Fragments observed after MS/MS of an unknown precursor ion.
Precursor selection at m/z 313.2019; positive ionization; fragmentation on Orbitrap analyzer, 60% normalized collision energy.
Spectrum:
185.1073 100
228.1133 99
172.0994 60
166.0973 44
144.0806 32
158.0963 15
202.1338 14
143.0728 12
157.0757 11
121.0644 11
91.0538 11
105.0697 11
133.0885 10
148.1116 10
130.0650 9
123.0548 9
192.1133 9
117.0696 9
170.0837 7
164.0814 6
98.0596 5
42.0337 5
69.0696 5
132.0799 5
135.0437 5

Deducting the [M+H]+ adduct from the precursor gives 313.2019 - 1.0073 = 312.1946 Da.
Candidate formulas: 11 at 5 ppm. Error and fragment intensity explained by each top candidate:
C8H22F2N10O 0.0 ppm, 65%
C18H24N4O -1.2 ppm, 98%
C10H26ClFN8 -2.2 ppm, 33%
C11H21FN10 +3.7 ppm, 60%
C18H24N4O was retained as the molecular formula: -1.2 ppm, RDBE 9, best fragment agreement.
Fragment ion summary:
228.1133 C13H14N3O+, loss of C5H11N
202.1338 C12H16N3+, loss of C6H9NO
185.1073 C12H13N2+, loss of C6H12N2O
172.0994 C11H12N2+, loss of C7H13N2O
157.0757 C10H9N2+, loss of C8H16N2O
105.0697 C8H9+, loss of C10H16N4O
91.0538 C7H7+, loss of C11H18N4O; benzyl/tropylium
Fragment-to-structure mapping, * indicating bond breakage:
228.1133 *C(=O)NCCc1ccc(-c2ccnn2C)cc1
202.1338 *NCCc1ccc(-c2ccnn2C)cc1
185.1073 *CCc1ccc(-c2ccnn2C)cc1
172.0994 *Cc1ccc(-c2ccnn2C)cc1
The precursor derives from 3-cyclopentyl-1-{2-[4-(1-methyl-1H-pyrazol-5-yl)phenyl]ethyl}urea (C18H24N4O), SMILES Cn1nccc1-c1ccc(CCNC(=O)NC2CCCC2)cc1.
